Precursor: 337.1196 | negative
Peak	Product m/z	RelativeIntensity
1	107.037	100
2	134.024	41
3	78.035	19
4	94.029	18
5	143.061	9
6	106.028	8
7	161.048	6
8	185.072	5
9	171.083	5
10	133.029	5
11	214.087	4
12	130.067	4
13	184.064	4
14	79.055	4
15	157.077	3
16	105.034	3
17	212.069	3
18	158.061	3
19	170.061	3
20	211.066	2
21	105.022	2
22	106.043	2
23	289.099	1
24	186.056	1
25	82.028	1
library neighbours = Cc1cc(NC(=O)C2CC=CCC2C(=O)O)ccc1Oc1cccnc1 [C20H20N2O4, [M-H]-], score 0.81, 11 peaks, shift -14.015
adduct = [M-H]-
neutral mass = 338.1267
candidate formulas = C19H18N2O4 (+0.6 ppm), C7H18F4N8OS (+2.5 ppm), C12H20F6N2S (+5.1 ppm), C13H23ClN2O6 (+7.1 ppm), C22H20ClF (+9.2 ppm); 73 CHNOPSFCl formulas within 10 ppm
formula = C19H18N2O4
fragments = 185.072 C11H9N2O-; 171.083 C12H11O-; 161.048 C9H7NO2-; 134.024 C7H4NO2-; 107.037 C6H5NO-; 106.028 C6H4NO-; 94.029 C5H4NO-; 78.035 C5H4N-
groups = carboxylic acid; amide; benzene ring; pyridine
smiles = O=C(O)C1CC=CCC1C(=O)Nc1ccc(Oc2ccncc2)cc1
instrument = Bruker timsTOF Pro 2
collision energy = 60 eV
ccs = 188.1
